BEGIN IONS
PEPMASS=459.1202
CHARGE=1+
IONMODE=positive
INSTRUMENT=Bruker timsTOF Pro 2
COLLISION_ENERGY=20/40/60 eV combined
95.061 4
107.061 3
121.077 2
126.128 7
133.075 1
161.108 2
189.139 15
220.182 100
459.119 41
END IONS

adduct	[M+H]+
formula	C22H24BrFN4O
smiles	CN(CCC1CCN(c2ccncc2)CC1)C(=O)c1cc2c(F)cc(Br)cc2[nH]1
